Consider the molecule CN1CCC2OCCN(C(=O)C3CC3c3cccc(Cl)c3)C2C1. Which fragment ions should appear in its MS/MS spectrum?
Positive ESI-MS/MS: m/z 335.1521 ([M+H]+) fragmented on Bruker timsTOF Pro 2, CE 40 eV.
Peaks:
No.;mass/charge;RA
1;144.058;999
2;157.134;221
3;179.027;202
4;96.082;169
5;222.069;144
6;151.032;109
7;115.055;98
8;114.093;81
9;143.050;76
10;116.063;74
11;335.154;57
12;161.016;52
13;84.082;44
Collision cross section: 188.8
